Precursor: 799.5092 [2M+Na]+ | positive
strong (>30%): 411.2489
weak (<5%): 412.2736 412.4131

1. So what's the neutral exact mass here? 388.2587
2. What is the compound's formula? C20H32N6O2
3. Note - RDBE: 8
4. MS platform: Bruker timsTOF Pro 2
5. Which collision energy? 40 eV
6. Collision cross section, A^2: 276.9
